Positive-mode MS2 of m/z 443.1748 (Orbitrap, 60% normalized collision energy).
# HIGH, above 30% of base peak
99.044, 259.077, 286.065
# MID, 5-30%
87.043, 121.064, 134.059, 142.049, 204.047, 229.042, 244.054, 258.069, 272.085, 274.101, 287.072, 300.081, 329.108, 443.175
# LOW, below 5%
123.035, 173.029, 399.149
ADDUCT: [M+H]+
NEUTRAL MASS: 442.1675
PRECURSOR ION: C22H27N4O4S+
FRAGMENTS: 286.065 C14H12N3O2S+; 272.085 C14H14N3OS+; 244.054 C12H10N3OS+
FORMULA: C22H26N4O4S
RDBE: 12
CLASS: Organoheterocyclic compounds > Azoles
GROUPS: amide, methoxy, aniline nitrogen, benzene ring, piperidine, thiophene, imidazole
SMILES: COc1ccc(-n2c(N(C)C)nc3cc(C(=O)N4CCC5(CC4)OCCO5)sc32)cc1
